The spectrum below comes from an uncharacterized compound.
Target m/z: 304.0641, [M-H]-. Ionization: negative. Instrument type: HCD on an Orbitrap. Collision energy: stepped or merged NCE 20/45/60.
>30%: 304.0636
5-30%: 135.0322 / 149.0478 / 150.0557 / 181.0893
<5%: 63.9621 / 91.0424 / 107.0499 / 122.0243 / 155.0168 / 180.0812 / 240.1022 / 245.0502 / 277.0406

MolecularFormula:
C15H15NO4S
Identify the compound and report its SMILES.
COC(=O)c1cccc(NS(=O)(=O)c2ccc(C)cc2)c1
Give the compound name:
MSAB
